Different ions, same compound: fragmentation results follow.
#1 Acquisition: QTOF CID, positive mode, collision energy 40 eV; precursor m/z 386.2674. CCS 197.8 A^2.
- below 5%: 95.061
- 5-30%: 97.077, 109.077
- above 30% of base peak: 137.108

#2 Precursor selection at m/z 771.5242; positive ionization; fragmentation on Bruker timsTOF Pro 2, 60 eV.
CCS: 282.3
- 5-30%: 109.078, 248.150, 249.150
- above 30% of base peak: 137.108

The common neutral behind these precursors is 385.2601 from 386.2674 as [M+H]+, 385.2585 from 771.5242 as [2M+H]+.
1. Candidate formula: C20H31N7O
2. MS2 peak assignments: from the [2M+H]+ precursor, 248.150 C12H18N5O+; 137.108 C8H13N2+; 109.078 C6H9N2+
3. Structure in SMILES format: Cc1nc(C(=O)N(C)Cc2cn(C)nc2C(C)C)nc(N2CCC(N)C2)c1C
